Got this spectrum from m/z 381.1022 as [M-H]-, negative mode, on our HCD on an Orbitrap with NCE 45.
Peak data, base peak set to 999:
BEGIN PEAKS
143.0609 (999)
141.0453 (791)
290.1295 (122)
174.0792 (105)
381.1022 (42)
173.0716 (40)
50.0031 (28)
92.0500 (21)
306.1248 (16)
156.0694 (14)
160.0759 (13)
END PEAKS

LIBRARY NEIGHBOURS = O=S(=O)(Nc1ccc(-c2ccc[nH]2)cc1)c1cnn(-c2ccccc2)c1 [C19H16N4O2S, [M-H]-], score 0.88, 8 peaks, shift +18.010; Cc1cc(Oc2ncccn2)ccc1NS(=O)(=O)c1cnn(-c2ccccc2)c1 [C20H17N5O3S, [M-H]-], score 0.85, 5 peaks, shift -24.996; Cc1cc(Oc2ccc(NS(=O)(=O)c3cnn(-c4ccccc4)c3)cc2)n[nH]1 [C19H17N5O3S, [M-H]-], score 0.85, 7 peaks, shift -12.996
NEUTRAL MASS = 382.1100
CANDIDATE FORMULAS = C13H25F3O5S2 (-0.2 ppm), C19H18N4O3S (-1.3 ppm), C13H19N8O2PS (+1.4 ppm); 72 CHNOPSFCl formulas within 5 ppm
FORMULA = C19H18N4O3S
GROUPS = lactam, aniline nitrogen, sulfonamide, benzene ring, pyrazole
SMILES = O=C1CCCc2cc(NS(=O)(=O)c3cnn(-c4ccccc4)c3)ccc2N1
